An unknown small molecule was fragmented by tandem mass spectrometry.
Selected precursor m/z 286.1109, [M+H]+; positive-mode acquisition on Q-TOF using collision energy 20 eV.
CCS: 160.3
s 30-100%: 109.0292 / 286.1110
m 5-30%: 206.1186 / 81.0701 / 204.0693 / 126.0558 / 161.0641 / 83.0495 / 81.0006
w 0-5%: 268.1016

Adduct [M+H]+ -> M = 286.1109 - 1.0073 = 285.1036 Da
Mass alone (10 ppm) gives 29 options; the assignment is C13H19NO4S, error +0.5 ppm, RDBE 5.
Observed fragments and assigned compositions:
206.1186 C12H16NO2+, loss of CH4O2S
204.0693 C8H14NO3S+, loss of C5H6O
126.0558 C6H8NO2+, loss of C7H12O2S
109.0292 C6H5O2+, loss of C7H15NO2S
81.0701 C6H9+, loss of C7H11NO4S
Output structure Cc1ccc(C(=O)NC2CCCCC2S(C)(=O)=O)o1, formula C13H19NO4S.
Heads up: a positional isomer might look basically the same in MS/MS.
